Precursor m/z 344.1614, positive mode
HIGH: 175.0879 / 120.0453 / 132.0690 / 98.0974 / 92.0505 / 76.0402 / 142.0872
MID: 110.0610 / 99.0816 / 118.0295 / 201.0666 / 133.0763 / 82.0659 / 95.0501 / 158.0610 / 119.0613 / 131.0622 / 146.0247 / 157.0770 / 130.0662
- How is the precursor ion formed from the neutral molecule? [M+H]+
- Molecule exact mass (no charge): 343.1532
- Provide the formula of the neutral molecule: C18H21N3O4
- What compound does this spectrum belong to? methyl N-(1-{[3-(5-methyl-1,3-oxazol-2-yl)phenyl]carbamoyl}cyclopentyl)carbamate
- SMILES: COC(=O)NC1(C(=O)Nc2cccc(-c3ncc(C)o3)c2)CCCC1
- Which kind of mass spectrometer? Bruker timsTOF Pro 2
- Collision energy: 60 eV
- Collision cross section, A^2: 189.9
